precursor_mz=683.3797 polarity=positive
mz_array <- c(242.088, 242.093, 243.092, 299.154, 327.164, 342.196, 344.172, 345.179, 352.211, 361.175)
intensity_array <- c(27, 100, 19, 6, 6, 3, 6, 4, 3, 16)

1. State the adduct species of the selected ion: [2M+H]+
2. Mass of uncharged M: 341.1852
3. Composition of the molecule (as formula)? C18H23N5O2
4. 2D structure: CN1CCN(C(=O)c2ccc(CNC(=O)c3cnn(C)c3)cc2)CC1
5. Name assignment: 1-methyl-N-{[4-(4-methylpiperazine-1-carbonyl)phenyl]methyl}-1H-pyrazole-4-carboxamide
6. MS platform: Bruker timsTOF Pro 2
7. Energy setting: 60 eV
8. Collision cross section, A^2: 261.4
